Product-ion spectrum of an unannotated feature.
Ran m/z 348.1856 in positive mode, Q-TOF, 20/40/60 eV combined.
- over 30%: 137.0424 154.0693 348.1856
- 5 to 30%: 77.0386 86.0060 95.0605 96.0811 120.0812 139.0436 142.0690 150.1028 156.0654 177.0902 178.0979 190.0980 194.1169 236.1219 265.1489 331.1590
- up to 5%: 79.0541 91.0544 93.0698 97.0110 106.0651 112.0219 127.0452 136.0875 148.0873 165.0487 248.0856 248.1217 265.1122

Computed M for [M+H]+: 348.1856 - 1.0073 = 347.1783
10 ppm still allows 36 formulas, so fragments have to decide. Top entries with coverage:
C17H25N5OS +1.0 ppm, 96%
C14H26FN5O2S -2.3 ppm, 95%
C15H30N3O2PS -3.8 ppm, 92%
Fragment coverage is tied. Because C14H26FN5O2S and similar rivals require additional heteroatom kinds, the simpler C17H25N5OS is chosen (+1.0 ppm; RDBE 8).
Sub-formulas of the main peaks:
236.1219 C12H18N3S+, loss of C5H8N2O
154.0693 C8H12NS+, loss of C9H14N4O
142.0690 C7H12NS+, loss of C10H14N4O
137.0424 C8H9S+, loss of C9H17N5O
120.0812 C8H10N+, loss of C9H16N4OS
Substructure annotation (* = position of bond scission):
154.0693 *Cc1cnc(C(C)(C)C)s1
142.0690 *c1cnc(C(C)(C)C)s1
All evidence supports C17H25N5OS with the connectivity Cn1cc(C2NC(=O)CCC2NCc2cnc(C(C)(C)C)s2)cn1.
